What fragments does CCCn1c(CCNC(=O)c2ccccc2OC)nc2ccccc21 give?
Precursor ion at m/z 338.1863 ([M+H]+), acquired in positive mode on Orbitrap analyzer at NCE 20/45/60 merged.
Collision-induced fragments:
95.049  4 "C6H7O+" / 135.044  50 "C8H7O2+" / 145.076  51 "C9H9N2+" / 187.123  100 "C12H15N2+"
338.186  84 "C20H24N3O2+"
